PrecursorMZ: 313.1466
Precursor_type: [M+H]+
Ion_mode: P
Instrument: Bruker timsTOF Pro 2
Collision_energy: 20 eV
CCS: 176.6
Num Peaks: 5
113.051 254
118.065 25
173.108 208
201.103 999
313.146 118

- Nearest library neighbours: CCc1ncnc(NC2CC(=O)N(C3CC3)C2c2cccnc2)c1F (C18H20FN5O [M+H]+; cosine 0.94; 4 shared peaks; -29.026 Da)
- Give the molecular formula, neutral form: C17H17FN4O
- Assign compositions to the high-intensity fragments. 201.103 C12H13N2O+; 173.108 C11H13N2+; 113.051 C5H6FN2+
- What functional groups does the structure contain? lactam; pyridine; aryl fluoride
- Which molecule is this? (4R,5S)-1-cyclopropyl-4-[(3-fluoropyridin-2-yl)amino]-5-(pyridin-3-yl)pyrrolidin-2-one
- Elucidated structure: O=C1CC(Nc2ncccc2F)C(c2cccnc2)N1C1CC1
